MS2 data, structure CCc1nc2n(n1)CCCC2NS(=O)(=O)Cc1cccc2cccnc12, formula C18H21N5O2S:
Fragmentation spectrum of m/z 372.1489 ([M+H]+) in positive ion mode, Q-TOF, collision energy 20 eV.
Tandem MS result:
```
142.066:52% = C10H8N+;
150.103:5% = C8H12N3+;
165.114:7% = C8H13N4+;
167.130:3% = C8H15N4+;
206.028:100% = C10H8NO2S+;
208.025:6%;
308.187:4%;
372.150:55% = C18H22N5O2S+
```
Collision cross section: 181.4
